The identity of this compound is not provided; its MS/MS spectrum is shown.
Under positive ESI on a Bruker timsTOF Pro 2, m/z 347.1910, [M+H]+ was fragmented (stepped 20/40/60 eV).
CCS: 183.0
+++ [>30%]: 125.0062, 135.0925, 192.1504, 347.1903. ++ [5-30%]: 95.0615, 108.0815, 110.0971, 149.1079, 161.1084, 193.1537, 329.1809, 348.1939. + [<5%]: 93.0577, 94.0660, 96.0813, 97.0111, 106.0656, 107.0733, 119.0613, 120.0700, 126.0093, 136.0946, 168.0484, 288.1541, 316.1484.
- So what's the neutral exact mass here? 346.1827
- Annotated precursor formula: C18H27N4OS+
- Fragment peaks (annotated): 329.1809 C18H25N4S+; 192.1504 C11H18N3+; 161.1084 C10H13N2+; 149.1079 C9H13N2+; 135.0925 C8H11N2+; 125.0062 C6H5OS+; 110.0971 C7H12N+; 95.0615 C5H7N2+
- Determine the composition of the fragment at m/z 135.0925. C8H11N2+
- Which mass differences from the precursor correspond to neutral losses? H2O (water) to 329.1809
- What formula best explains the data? C18H26N4OS
- Rings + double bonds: 8
- Substructure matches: amide, tertiary amine, piperidine, thiophene, pyrazole
- Annotated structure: c1(C)ccc(C(=O)N(C)CC2CCCN(C)C2c2cnn(C)c2)s1
- Identified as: N,5-dimethyl-N-{[(2R,3S)-1-methyl-2-(1-methyl-1H-pyrazol-4-yl)piperidin-3-yl]methyl}thiophene-2-carboxamide
